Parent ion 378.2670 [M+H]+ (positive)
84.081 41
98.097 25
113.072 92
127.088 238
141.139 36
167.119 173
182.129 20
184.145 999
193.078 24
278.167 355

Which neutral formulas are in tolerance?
C17H33F2N5O2 (-1.3 ppm), C20H32FN5O (+1.7 ppm), C19H37ClFN3O (-3.2 ppm), C20H35N5S (-4.2 ppm), C22H35NO4 (+8.3 ppm); 17 CHNOPSFCl formulas within 10 ppm
Elemental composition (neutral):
C20H32FN5O
Suggested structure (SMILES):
CC(CN1CCN(C)CC1)NC(=O)N1CCC(Nc2ccccc2F)CC1
Proper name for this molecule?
4-[(2-fluorophenyl)amino]-N-[1-(4-methylpiperazin-1-yl)propan-2-yl]piperidine-1-carboxamide
Which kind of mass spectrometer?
Bruker timsTOF Pro 2
Energy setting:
40 eV
Collision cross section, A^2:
198.7
